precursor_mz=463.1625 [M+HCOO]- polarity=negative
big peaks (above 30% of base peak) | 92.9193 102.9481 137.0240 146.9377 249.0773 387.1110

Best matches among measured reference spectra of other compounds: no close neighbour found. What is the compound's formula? C23H22N4O4. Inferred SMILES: COc1cc(C(=O)Nc2ccc(-c3cn4ccc(C)nc4n3)cc2)cc(OC)c1OC. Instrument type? Orbitrap ID-X. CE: NCE 60.
